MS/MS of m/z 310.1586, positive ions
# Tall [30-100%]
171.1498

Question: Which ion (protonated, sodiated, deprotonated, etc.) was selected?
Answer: [M+H]+
Question: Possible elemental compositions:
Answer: C15H23N3O2S (+0.7 ppm), C8H20FN9OS (+5.7 ppm), C11H23N3O7 (-7.4 ppm); 26 CHNOPSFCl formulas within 10 ppm
Question: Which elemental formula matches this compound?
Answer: C15H23N3O2S
Question: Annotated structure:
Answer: c1csc(CNC(=O)N2CCN(CC3CCCO3)CC2)c1
Question: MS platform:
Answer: Bruker timsTOF Pro 2
Question: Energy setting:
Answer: 20 eV
Question: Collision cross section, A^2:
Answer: 175.2
